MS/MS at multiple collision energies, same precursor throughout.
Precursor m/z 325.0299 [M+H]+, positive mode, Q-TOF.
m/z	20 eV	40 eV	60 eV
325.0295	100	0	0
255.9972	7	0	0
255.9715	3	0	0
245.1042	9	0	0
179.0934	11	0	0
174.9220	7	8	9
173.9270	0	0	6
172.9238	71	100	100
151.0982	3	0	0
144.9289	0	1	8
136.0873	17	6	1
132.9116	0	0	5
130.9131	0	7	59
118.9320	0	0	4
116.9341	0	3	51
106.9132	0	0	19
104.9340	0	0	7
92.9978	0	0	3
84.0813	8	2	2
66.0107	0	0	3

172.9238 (C5H2BrO2+) becomes the base peak at high energy, while 325.0295 (C12H14BrN4O2+) holds that role at low energy.
Annotate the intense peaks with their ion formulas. 179.0934 C8H11N4O+, 172.9238 C5H2BrO2+, 136.0873 C7H10N3+, 116.9341 C3H2Br+. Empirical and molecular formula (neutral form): C12H13BrN4O2. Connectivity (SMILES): O=C(c1ccoc1Br)N1CCCCC1c1nc[nH]n1.
